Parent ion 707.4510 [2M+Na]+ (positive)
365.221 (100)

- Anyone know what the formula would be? C21H30N2O2
- Peak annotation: 365.221 C21H30N2NaO2+
- Number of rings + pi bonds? 8
- Instrument: Bruker timsTOF Pro 2
- CE: 60 eV
- CCS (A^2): 271.8
